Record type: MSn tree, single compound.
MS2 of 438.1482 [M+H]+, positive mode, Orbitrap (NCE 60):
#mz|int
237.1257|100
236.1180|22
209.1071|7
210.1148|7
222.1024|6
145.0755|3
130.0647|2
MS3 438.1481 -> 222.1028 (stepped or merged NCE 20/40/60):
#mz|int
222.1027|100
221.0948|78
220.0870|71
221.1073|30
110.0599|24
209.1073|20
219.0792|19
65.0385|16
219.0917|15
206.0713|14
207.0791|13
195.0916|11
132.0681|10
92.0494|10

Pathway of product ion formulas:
C23H24N3O4S+ -(C9H12O4S)-> C14H12N3+
{"formula": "C23H23N3O4S", "smiles": "O(C)c1cc(S(=O)(=O)Nc2cc(-c3cn4ccc(C)cc4n3)ccc2C)ccc1OC", "name": "3,4-DIMETHOXY-N-(2-METHYL-5-{7-METHYLIMIDAZO[1,2-A]PYRIDIN-2-YL}PHENYL)BENZENE-1-SULFONAMIDE"}
